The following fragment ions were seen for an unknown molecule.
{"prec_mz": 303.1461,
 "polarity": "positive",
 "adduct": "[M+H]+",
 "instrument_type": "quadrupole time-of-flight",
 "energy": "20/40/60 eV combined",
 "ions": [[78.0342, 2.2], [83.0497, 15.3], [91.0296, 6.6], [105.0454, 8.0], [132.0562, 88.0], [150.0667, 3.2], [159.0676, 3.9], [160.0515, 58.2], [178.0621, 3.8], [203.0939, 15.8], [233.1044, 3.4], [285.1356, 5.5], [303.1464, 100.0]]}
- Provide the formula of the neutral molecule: C15H18N4O3
- What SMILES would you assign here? Cn1cnc2c(C(=O)N3CCOC4(CCOC4)C3)ccnc21
